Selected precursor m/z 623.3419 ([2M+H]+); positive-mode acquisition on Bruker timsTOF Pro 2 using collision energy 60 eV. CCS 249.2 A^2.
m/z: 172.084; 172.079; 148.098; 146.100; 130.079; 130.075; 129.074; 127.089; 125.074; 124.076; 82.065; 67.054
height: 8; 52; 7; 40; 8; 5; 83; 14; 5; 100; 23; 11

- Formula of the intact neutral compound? C15H25N3O2S
- Resolved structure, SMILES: CCSC1CCC(NC(=O)NC(C)c2c(C)noc2C)C1
